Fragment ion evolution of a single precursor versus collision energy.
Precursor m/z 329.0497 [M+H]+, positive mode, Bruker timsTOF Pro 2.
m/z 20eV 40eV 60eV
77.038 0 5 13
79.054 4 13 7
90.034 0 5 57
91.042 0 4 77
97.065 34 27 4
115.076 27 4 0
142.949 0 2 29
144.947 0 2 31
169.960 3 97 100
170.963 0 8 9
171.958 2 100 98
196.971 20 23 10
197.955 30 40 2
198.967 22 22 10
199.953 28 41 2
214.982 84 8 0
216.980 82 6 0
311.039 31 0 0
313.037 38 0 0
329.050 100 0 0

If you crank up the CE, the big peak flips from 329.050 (C13H18BrN2O3+) to 169.960 (C6H5BrN+).
Main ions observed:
311.039 C13H16BrN2O2+; 214.982 C7H8BrN2O+; 197.955 C7H5BrNO+; 196.971 C7H6BrN2+; 169.960 C6H5BrN+; 115.076 C6H11O2+; 97.065 C6H9O+; 91.042 C6H5N+
Based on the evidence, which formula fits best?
C13H17BrN2O3
In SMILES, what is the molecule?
Cc1ccc(Br)c(C(=O)NC2(CCO)CCOC2)n1
